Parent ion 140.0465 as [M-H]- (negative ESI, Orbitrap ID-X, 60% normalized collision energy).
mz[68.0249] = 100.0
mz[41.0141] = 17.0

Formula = C5H7N3O2
Smiles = O=C(O)CCn1ccnn1
Name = 3-(1H-1,2,3-triazol-1-yl)propanoic acid
